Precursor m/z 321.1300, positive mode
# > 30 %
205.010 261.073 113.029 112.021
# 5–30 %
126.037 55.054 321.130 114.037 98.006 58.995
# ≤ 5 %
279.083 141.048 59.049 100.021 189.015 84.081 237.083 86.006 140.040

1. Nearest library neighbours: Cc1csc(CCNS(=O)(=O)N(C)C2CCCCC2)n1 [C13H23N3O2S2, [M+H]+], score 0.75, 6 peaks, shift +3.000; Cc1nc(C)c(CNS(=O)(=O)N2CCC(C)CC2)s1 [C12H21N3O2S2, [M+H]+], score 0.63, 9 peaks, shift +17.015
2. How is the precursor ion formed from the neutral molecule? [M+H]+
3. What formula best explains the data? C13H24N2O3S2
4. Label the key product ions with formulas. 261.073 C10H17N2O2S2+, 205.010 C6H9N2O2S2+, 113.029 C5H7NS+
5. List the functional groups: sulfonamide, thiazole
6. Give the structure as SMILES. CC(C)OC(C)(C)CS(=O)(=O)NCC(C)c1nccs1
7. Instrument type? Orbitrap ID-X
8. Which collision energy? NCE 15/20/60 merged
